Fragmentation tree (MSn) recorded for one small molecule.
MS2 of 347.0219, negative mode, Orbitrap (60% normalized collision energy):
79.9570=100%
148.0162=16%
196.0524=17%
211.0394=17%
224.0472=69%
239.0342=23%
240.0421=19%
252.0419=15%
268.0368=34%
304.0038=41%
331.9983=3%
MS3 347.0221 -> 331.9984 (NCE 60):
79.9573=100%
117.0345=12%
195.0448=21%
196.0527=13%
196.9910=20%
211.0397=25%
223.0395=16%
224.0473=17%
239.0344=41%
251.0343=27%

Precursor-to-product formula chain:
C16H11O7S- -(CH3)-> C15H8O7S-
adduct: [M-H]-
formula: C16H12O7S
smiles: COc1ccc(-c2coc3cc(O)ccc3c2=O)cc1S(=O)(=O)O
